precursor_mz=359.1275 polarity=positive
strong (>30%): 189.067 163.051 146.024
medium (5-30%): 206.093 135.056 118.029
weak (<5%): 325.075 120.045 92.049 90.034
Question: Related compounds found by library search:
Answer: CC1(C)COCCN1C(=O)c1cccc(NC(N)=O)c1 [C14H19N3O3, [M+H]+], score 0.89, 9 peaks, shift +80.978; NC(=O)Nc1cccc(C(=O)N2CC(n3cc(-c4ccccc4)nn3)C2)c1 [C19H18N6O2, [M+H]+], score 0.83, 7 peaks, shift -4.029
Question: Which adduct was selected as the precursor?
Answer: [M+H]+
Question: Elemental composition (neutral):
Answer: C18H19ClN4O2
Question: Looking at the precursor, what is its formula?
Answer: C18H20ClN4O2+
Question: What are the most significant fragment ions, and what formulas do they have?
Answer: 325.075 C18H14ClN2O2+, 206.093 C10H12N3O2+, 189.067 C10H9N2O2+, 163.051 C8H7N2O2+, 146.024 C8H4NO2+, 135.056 C7H7N2O+, 118.029 C7H4NO+, 92.049 C6H6N+
Question: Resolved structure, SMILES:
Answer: Clc1cccc(C2CNCCN2C(=O)c2cccc(NC(N)=O)c2)c1
Question: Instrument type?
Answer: Bruker timsTOF Pro 2
Question: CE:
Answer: 40 eV
Question: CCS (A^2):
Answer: 187.2
